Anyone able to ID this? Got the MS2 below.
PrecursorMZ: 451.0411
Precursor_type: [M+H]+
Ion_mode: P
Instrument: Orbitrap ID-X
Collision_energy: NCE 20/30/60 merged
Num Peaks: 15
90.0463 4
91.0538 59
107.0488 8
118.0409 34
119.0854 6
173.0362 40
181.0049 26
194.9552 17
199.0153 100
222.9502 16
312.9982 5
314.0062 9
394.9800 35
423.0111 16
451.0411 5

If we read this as [M+H]+, the neutral should be 451.0411 - 1.0073 = 450.0338 Da.
The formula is C19H20BrN2O4P (-1.3 ppm, RDBE 11).
Product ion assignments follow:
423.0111 C17H17BrN2O4P+, loss of ethylene (C2H4)
394.9800 C15H13BrN2O4P+, loss of C4H8
222.9502 C8H4BrN2O+, loss of C11H17O3P
194.9552 C7H4BrN2+, loss of C12H17O4P
91.0538 C7H7+, loss of C12H14BrN2O4P; benzyl/tropylium
Structural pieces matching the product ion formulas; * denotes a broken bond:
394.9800 *OP(=O)(Cc1ccc(C(=O)Nc2ccc(Br)cc2C#N)cc1)O*
222.9502 *C(=O)Nc1ccc(Br)cc1C#N
194.9552 *Nc1ccc(Br)cc1C#N
91.0538 *Cc1ccc(*)cc1
Is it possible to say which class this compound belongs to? Benzene and substituted derivatives / Anilides
This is Ibrolipim (C19H20BrN2O4P): CCOP(=O)(Cc1ccc(C(=O)Nc2ccc(Br)cc2C#N)cc1)OCC
